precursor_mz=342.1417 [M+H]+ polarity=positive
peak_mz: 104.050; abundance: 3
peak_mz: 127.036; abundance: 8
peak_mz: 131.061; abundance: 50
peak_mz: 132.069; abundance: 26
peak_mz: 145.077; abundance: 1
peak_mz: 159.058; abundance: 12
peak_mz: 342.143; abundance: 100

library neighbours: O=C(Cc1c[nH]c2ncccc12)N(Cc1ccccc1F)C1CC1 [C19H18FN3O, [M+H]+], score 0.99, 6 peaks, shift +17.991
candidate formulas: C19H17F2N3O (+1.3 ppm), C9H15F4N9O (+2.5 ppm), C12H14F3N9 (+5.9 ppm), C14H20FN5O2S (+6.6 ppm); 56 CHNOPSFCl formulas within 10 ppm
formula: C19H17F2N3O
fragments: 132.069 C8H8N2+; 131.061 C8H7N2+; 127.036 C7H5F2+
smiles: O=C(Cc1c[nH]c2ncccc12)N(Cc1ccc(F)cc1F)C1CC1
name: N-cyclopropyl-N-[(2,4-difluorophenyl)methyl]-2-{1H-pyrrolo[2,3-b]pyridin-3-yl}acetamide
instrument: Bruker timsTOF Pro 2
collision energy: stepped 20/40/60 eV
ccs: 180.3
